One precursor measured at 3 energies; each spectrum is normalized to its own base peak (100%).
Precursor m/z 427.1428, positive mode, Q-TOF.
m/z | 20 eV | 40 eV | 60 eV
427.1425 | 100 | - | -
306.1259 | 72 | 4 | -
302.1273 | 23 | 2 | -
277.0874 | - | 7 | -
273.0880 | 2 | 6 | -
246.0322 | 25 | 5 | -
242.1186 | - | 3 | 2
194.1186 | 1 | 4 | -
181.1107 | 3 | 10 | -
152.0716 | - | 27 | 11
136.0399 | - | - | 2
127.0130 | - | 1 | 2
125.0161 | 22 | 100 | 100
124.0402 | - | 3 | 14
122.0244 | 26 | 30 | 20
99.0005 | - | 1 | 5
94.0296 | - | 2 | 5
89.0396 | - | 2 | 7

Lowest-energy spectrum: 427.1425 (C23H24ClN2O4+) on top. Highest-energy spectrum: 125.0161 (C7H6Cl+) on top.
Adduct	[M+H]+
Formula	C23H23ClN2O4
Smiles	CCOc1ccc(OCC)c(NC(=O)c2ccc(=O)n(Cc3ccccc3Cl)c2)c1
Name	1-[(2-chlorophenyl)methyl]-N-(2,5-diethoxyphenyl)-6-oxo-1,6-dihydropyridine-3-carboxamide
